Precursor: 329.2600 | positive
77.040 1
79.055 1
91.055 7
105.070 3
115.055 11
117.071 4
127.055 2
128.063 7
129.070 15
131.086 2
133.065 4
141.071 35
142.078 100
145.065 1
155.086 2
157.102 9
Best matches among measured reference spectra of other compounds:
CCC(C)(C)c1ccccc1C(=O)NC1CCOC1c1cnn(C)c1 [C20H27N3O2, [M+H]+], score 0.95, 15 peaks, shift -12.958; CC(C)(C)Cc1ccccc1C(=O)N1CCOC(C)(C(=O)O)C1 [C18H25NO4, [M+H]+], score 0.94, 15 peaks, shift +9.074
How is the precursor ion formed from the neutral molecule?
[M+H]+
Molecular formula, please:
C21H32N2O
Top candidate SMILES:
CCC(C)(C)c1ccccc1C(=O)N1CCC(NCC2CC2)CC1
Best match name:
N-(cyclopropylmethyl)-1-[2-(2-methylbutan-2-yl)benzoyl]piperidin-4-amine
Which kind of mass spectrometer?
Bruker timsTOF Pro 2
Energy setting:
60 eV
